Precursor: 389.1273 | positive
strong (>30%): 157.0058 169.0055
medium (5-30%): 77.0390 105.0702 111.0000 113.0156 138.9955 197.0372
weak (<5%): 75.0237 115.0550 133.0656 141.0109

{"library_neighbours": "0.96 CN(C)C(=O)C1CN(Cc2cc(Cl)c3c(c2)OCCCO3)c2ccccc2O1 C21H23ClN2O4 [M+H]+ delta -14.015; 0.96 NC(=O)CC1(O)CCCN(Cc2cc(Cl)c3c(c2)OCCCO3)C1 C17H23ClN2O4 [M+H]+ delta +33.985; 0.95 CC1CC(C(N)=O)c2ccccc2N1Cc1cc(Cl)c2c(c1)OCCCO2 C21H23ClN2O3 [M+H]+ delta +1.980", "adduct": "[M+H]+", "formula": "C20H21ClN2O4", "diagnostic_ions": "77.0390 = phenyl", "rdbe": "11", "smiles": "CNC(=O)C1CN(Cc2cc(Cl)c3c(c2)OCCCO3)c2ccccc2O1", "instrument": "Bruker timsTOF Pro 2", "collision_energy": "60 eV", "ccs": "191.1"}
